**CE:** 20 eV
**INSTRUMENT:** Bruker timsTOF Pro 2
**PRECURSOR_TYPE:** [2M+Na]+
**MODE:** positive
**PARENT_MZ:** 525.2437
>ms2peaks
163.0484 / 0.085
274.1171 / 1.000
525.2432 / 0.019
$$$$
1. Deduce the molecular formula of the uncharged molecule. C12H17N3O3
2. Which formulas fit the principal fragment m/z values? 274.1171 C12H17N3NaO3+
3. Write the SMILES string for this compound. Cc1cc(C(=O)N(C2CC2)C(C)C(=O)O)nn1C
